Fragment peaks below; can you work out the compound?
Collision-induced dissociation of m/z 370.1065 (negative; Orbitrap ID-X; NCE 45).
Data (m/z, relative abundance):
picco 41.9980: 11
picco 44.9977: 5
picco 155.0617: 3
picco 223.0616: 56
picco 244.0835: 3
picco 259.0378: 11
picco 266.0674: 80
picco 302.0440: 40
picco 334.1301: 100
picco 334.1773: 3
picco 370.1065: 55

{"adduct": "[M-H]-", "fragments": "334.1301 C18H16N5O2-, 302.0440 C13H9ClN5O2-, 266.0674 C13H8N5O2-, 244.0835 C11H10N5O2-, 41.9980 CNO-", "neutral_losses": "ClH (hydrogen chloride) to 334.1301", "diagnostic_ions": "41.9980 = cyanate", "formula": "C18H18ClN5O2", "smiles": "O=c1[nH]c2nc(NCc3ccccc3Cl)ncc2c(=O)n1C1CCCC1"}
